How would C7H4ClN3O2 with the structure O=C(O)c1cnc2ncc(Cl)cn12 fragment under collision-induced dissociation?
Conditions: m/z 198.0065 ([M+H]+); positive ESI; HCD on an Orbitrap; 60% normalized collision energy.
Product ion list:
HIGH:
131.0006	154.0167
MID:
85.9789	119.0477	127.0056	72.9836	92.0367	90.0103	198.0069
LOW:
82.0285	99.9947	113.9977
